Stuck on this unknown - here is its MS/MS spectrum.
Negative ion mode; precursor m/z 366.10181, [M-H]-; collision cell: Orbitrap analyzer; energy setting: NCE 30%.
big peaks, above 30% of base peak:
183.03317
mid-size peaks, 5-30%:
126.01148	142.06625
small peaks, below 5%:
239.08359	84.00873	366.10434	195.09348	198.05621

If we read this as [M-H]-, the neutral should be 366.10181 + 1.0073 = 367.1091 Da.
Elemental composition C20H18ClN3O2 (+0.9 ppm, RDBE 13), picked from 53 formulas within 5 ppm.
The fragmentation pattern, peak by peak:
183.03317 C8H8ClN2O-, loss of C12H9NO
142.06625 C10H8N-, loss of C10H9ClN2O2
126.01148 C6H5ClN-, loss of C14H12N2O2
84.00873 C3H2NO2-, loss of C17H15ClN2
Pieces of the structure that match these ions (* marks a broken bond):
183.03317 *NCC(=O)Nc1ccc(Cl)cc1
142.06625 *Cc1ccc2ccccc2n1
126.01148 *Nc1ccc(Cl)cc1
84.00873 *C(=O)CNC(*)=O
Spectrum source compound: O=C(CCc1ccc2ccccc2n1)NCC(=O)Nc1ccc(Cl)cc1, C20H18ClN3O2.
